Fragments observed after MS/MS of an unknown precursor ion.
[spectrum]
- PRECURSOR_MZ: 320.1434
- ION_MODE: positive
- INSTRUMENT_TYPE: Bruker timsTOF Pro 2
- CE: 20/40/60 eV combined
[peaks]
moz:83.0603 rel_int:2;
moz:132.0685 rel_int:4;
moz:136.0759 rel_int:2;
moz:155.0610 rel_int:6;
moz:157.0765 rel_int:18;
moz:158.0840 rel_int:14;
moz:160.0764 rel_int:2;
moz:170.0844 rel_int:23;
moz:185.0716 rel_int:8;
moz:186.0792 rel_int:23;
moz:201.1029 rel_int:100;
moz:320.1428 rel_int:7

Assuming [M+H]+, what neutral mass results? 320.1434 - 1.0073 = 319.1361 Da.
43 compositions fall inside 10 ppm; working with C16H21N3O2S (+2.1 ppm; RDBE 8).
MS2 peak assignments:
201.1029 C12H13N2O+, loss of C4H9NOS
186.0792 C11H10N2O+, loss of C5H12NOS
170.0844 C11H10N2+, loss of C5H12NO2S
158.0840 C10H10N2+, loss of C6H12NO2S
157.0765 C10H9N2+, loss of C6H13NO2S
Note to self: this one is S(C)CCC(=O)NC(c1ccc(OC)cc1)c1nccn1C, C16H21N3O2S.
